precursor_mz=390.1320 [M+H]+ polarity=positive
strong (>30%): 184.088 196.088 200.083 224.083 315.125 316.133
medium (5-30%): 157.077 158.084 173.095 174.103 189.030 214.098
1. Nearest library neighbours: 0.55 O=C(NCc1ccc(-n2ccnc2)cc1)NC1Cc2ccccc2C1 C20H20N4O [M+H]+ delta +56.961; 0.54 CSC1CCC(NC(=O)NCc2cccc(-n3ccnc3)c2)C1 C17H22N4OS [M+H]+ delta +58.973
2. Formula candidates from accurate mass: C14H25ClFNO8 (-1.4 ppm), C19H15N7O3 (+2.8 ppm), C19H15F4N5 (-4.2 ppm), C18H22F3NO3S (-6.5 ppm), C20H20FNO6 (-7.0 ppm); 120 CHNOPSFCl formulas within 10 ppm
3. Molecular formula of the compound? C19H15N7O3
4. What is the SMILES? Cc1ccc(-c2ncc[nH]2)cc1NC(=O)c1cn(-c2cccc([N+](=O)[O-])c2)nn1
5. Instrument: Bruker timsTOF Pro 2
6. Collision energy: 40 eV
7. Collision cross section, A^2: 205.2
